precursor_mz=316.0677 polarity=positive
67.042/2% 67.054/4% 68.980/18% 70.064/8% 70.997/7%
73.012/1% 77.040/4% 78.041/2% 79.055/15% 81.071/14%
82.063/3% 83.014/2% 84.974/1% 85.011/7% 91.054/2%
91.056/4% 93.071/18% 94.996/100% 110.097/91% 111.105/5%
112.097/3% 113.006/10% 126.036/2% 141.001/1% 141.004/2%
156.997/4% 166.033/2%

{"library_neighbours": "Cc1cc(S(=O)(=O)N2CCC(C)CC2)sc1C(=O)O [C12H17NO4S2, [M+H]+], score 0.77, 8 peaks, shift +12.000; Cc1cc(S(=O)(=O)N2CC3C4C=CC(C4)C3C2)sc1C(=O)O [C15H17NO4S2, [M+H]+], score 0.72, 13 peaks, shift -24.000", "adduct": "[M+H]+", "neutral_mass": "315.0599", "candidate_formulas": "C9H14FNO10 (+0.8 ppm), C13H17NO4S2 (+1.7 ppm), C14H10FN5OS (+4.5 ppm), C8H15F2N5O2S2 (-9.8 ppm); 63 CHNOPSFCl formulas within 10 ppm", "formula": "C13H17NO4S2", "precursor_ion": "C13H18NO4S2+", "groups": "carboxylic acid; sulfonamide; pyrrolidine; thiophene", "smiles": "Cc1cc(S(=O)(=O)N2CC3CCCC3C2)sc1C(=O)O", "instrument": "Bruker timsTOF Pro 2", "collision_energy": "60 eV", "ccs": "167.4"}
